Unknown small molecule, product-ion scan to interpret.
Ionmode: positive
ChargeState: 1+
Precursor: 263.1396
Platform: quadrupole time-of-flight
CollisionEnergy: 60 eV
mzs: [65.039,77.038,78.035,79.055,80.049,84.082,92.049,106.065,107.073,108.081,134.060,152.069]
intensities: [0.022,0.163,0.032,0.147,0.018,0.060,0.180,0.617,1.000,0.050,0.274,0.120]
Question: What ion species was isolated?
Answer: [M+H]+
Question: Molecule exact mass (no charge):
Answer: 262.1317
Question: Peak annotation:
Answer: 134.060 C8H8NO+; 107.073 C7H9N+; 106.065 C7H8N+
Question: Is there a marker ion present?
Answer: 84.082 = tetrahydropyridinium (piperidine type)
Question: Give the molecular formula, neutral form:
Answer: C14H18N2O3
Question: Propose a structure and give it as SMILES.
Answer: Cc1ccc(CC(=O)N2CCCCC2C(=O)O)cn1
